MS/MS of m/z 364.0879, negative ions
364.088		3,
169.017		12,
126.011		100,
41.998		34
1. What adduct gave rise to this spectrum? [M-H]-
2. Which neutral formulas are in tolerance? C18H12F5N3 (+0.1 ppm), C9H15F4N5O6 (-1.8 ppm), C10H25ClN3O5PS (+2.9 ppm), C17H20ClN3O2S (-3.6 ppm), C14H23NO6S2 (-4.1 ppm); 56 CHNOPSFCl formulas within 5 ppm
3. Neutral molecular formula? C17H20ClN3O2S
4. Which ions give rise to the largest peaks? 41.998 CNO-
5. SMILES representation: O=C(NCC(c1cccs1)N1CCOCC1)Nc1cccc(Cl)c1
6. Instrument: Orbitrap ID-X
7. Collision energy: stepped or merged NCE 20/30/60
